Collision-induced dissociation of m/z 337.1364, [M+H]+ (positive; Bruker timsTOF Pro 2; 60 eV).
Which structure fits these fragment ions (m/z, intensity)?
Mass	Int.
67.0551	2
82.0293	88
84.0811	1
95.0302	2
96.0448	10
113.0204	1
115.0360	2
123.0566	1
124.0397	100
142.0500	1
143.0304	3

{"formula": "C17H18F2N2O3", "name": "N-[(1S,2R)-2-(3,5-difluorophenoxy)cyclopentyl]-2,5-dimethyl-1,3-oxazole-4-carboxamide", "smiles": "Cc1nc(C(=O)NC2CCCC2Oc2cc(F)cc(F)c2)c(C)o1"}
